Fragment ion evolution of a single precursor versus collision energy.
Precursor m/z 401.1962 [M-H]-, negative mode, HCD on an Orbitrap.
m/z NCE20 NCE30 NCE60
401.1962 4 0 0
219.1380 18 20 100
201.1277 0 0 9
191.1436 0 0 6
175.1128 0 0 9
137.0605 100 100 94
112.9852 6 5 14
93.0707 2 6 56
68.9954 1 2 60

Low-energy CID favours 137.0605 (C8H9O2-), whereas high-energy CID favours 219.1380 (C14H19O2-).
Assign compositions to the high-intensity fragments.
219.1380 C14H19O2-; 137.0605 C8H9O2-; 93.0707 C7H9-
What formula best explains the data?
C23H30O6
Which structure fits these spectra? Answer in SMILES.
C(=CC=CC)C=CC(=O)OC1C=C(C=O)C(O)(C(=O)O)C2(C)CCCC(C)(C)C12
Can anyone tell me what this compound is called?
Ustusoic acid B
